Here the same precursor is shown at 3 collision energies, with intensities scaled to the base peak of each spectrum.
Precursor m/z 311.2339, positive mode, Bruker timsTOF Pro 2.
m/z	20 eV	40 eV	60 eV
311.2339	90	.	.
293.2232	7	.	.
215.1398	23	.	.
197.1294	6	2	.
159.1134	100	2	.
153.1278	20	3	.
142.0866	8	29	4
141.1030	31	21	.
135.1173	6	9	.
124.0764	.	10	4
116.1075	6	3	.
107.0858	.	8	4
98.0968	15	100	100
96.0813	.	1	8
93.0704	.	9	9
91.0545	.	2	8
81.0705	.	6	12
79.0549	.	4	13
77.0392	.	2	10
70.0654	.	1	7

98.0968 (C6H12N+) becomes the base peak at high energy, while 159.1134 (C7H15N2O2+) holds that role at low energy.
Adduct: [M+H]+
Fragments: 215.1398 C10H19N2O3+; 159.1134 C7H15N2O2+; 153.1278 C10H17O+; 142.0866 C7H12NO2+; 141.1030 C7H13N2O+; 124.0764 C7H10NO+; 98.0968 C6H12N+; 81.0705 C6H9+
Formula: C17H30N2O3
Name: 3-hydroxy-3-methyl-N-{1-oxaspiro[5.5]undecan-4-yl}piperidine-1-carboxamide
Smiles: CC1(O)CCCN(C(=O)NC2CCOC3(CCCCC3)C2)C1
